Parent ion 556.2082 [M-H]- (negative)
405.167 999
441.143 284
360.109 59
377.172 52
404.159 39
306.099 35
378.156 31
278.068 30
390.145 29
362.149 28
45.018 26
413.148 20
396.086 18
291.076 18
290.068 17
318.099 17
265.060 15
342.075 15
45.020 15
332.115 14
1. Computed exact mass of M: 557.2153
2. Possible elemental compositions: C26H32ClN7O5 (+0.2 ppm), C29H39ClF3NS2 (-1.8 ppm), C21H40ClF4N3O3S2 (+3.4 ppm); 226 CHNOPSFCl formulas within 5 ppm
3. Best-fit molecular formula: C26H32ClN7O5
4. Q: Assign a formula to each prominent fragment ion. 441.143 C21H22ClN6O3-; 378.156 C20H20N5O3-; 306.099 C16H12N5O2-
5. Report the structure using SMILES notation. CNC(=O)COc1cc2cc(Nc3nc(N4CCC(C(=O)N(C)C)CC4)ncc3Cl)cc(OC)c2n(C)c1=O
6. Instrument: Orbitrap ID-X
7. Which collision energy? 60% (normalized)
